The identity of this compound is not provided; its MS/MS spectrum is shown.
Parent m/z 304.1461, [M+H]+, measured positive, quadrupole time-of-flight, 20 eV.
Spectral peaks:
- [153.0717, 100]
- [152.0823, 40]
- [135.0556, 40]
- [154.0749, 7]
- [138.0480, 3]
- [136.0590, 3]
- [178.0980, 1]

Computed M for [M+H]+: 304.1461 - 1.0073 = 303.1388
Note: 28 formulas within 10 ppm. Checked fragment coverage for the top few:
C9H18FN9S -0.6 ppm, 100%
C16H18FN3O2 +1.7 ppm, 99%
C13H19F2N3O3 -2.1 ppm, 99%
C11H24F2NO4P -7.5 ppm, 100%
C13H22FN3O2S -9.4 ppm, 100%
Candidates C16H18FN3O2 and C9H18FN9S share identical fragment coverage; final call C16H18FN3O2 (+1.7 ppm, RDBE 9).
Working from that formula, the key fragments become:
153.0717 C9H10FO+, loss of C7H9N3O
152.0823 C7H10N3O+, loss of C9H9FO
135.0556 C7H7N2O+, loss of C9H12FNO
Putative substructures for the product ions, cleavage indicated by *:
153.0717 *C(C)c1cc(F)ccc1OC
152.0823 *NC(=O)c1cc2n(n1)CCC2
135.0556 *C(=O)c1cc2n(n1)CCC2
This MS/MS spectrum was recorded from COc1ccc(F)cc1C(C)NC(=O)c1cc2n(n1)CCC2, which has the formula C16H18FN3O2.
